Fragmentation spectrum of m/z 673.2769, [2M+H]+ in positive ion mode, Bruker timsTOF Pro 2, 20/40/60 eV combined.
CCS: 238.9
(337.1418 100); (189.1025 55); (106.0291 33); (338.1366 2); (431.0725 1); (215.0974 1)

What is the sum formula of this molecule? C17H16N6O2
Annotated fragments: 337.1418 C17H17N6O2+; 189.1025 C11H13N2O+; 106.0291 C6H4NO+
Which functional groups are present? amide, pyridine, piperidine, pyrimidine
Write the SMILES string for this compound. O=C(c1cccnc1)N1CCCCC1c1nc(-c2ncccn2)no1
